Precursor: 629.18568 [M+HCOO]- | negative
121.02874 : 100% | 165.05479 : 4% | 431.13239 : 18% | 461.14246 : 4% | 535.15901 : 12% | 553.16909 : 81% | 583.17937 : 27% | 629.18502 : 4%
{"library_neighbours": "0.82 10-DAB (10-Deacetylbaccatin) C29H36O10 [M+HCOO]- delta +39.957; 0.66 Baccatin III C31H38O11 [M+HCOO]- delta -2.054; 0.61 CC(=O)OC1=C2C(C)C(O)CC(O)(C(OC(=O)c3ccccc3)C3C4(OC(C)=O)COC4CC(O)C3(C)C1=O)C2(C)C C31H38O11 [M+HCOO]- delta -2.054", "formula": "C30H32O12", "np_class": "Terpenoids > Monoterpenoids > Pinane monoterpenoids", "smiles": "CC12CC3(O)OC(O1)C1(COC(=O)c4ccccc4)C3CC21OC1OC(COC(=O)c2ccccc2)C(O)C(O)C1O", "name": "Benzoylpaeoniflorin", "main_family": "Paeoniaceae", "instrument": "Orbitrap ID-X", "collision_energy": "15% (normalized)"}
